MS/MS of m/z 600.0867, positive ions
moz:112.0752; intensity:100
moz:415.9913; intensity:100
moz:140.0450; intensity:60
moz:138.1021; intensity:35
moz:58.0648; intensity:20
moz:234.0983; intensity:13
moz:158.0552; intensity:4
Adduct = [M]+
Formula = C24H24BrClN9O3+
Smiles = Cn1cnc([N+](=O)[O-])c1C[N+](C)(C)CC=CC(=O)Nc1cc2c(Nc3ccc(Cl)c(Br)c3)ncnc2cn1
Name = Tarloxotinib
Instrument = Orbitrap ID-X
Collision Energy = 20% (normalized)
